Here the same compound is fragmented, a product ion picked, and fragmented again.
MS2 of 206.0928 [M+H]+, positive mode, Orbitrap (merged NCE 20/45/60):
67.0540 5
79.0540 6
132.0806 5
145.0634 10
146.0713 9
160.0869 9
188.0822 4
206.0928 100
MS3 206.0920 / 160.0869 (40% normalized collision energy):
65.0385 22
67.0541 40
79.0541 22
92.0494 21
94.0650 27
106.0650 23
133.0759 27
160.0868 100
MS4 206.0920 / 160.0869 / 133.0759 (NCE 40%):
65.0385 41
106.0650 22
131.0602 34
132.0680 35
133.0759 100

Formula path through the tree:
C10H12N3O2+, minus CH2O2 gives C9H10N3+, minus CHN gives C8H9N2+
Molecular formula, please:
C10H11N3O2
Structure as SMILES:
OC(=O)c1cc2nccc(C(C)C)n2n1
